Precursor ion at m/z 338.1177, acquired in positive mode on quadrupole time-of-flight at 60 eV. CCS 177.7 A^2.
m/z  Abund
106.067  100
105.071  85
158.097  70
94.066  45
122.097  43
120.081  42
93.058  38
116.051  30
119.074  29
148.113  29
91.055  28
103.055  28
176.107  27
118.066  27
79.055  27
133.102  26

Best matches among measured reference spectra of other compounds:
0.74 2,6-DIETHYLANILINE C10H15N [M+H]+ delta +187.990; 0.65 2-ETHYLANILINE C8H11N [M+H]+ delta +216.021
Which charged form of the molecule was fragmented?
[M+H]+
Neutral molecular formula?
C15H19N3O4S
Can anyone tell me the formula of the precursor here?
C15H20N3O4S+
Exercise: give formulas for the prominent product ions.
158.097 C11H12N+, 105.071 C8H9+, 94.066 C6H8N+
Neutral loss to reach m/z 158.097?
C4H8N2O4S
Rings/DBs:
8
Identify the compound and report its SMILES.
CCc1ccc(NC(=O)C(C)S(=O)(=O)Cc2noc(C)n2)cc1
